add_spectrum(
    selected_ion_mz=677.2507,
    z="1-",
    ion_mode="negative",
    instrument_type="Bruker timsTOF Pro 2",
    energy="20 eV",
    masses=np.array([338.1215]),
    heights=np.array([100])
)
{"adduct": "[2M-H]-", "formula": "C17H19F2NO4", "fragments": "338.1215 C17H18F2NO4-"}
